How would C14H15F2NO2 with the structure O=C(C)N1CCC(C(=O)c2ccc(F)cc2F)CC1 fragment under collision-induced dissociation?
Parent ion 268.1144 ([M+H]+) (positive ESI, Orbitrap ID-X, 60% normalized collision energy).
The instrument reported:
- > 30 %: 43.0177 [C2H3O+], 80.0492 [C5H6N+], 81.0570 [C5H7N+], 127.0351 [C7H5F2+], 141.0144 [C7H3F2O+], 164.0430 [C10H6F2+], 179.0665 [C11H9F2+], 208.0931 [C12H12F2N+], 226.1037 [C12H14F2NO+]
- 5–30 %: 42.0337 [C2H4N+], 55.0176 [C3H3O+], 94.0649 [C6H8N+], 141.0508 [C8H7F2+], 153.0507 [C9H7F2+], 159.0602 [C11H8F+], 171.0602 [C12H8F+], 180.0617 [C10H8F2N+], 206.0774 [C12H10F2N+]
